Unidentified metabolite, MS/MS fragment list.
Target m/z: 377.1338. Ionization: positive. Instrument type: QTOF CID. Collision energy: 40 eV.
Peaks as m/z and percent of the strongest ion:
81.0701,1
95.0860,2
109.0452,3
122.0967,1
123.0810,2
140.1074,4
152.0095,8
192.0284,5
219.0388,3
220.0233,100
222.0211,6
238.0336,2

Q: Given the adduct [M+H]+, what is the neutral mass? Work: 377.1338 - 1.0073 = 376.1265 Da.
Taking C19H21FN2O3S from the 130 candidates at 10 ppm (+2.2 ppm error, RDBE 10).
Main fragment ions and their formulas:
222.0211 C10H8NO3S+, loss of C9H14FN
220.0233 C11H7FNOS+, loss of C8H15NO2
192.0284 C10H7FNS+, loss of C9H15NO3
140.1074 C8H14NO+, loss of C11H8FNO2S
Likely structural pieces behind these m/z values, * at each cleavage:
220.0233 *C(=O)c1csc(Cc2ccccc2F)n1
192.0284 *c1csc(Cc2ccccc2F)n1
Everything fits 3-(1-{2-[(2-fluorophenyl)methyl]-1,3-thiazole-4-carbonyl}piperidin-2-yl)propanoic acid, C19H21FN2O3S, SMILES O=C(O)CCC1CCCCN1C(=O)c1csc(Cc2ccccc2F)n1.
